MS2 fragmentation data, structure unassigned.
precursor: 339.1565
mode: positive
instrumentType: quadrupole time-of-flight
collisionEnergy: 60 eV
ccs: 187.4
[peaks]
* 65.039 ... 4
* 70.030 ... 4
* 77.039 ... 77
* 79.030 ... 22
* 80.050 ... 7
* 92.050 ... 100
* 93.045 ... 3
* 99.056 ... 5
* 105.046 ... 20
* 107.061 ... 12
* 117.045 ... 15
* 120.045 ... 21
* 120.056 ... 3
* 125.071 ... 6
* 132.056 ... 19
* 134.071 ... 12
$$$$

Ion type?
[M+H]+
Neutral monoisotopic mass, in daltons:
338.1491
What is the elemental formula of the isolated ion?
C17H19N6O2+
Product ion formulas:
92.050 C6H6N+, 79.030 C4H3N2+, 77.039 C6H5+
Can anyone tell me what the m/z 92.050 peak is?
C6H6N+
Single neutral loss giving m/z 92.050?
C11H13N5O2
Diagnostic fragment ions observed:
77.039 = phenyl
What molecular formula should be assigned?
C17H18N6O2
Double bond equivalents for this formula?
12
Predicted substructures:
amide, urea, benzene ring
Which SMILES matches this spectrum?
c1cccc(NC(=O)c2ccc(N3CC(N4CCNC4=O)C3)nn2)c1
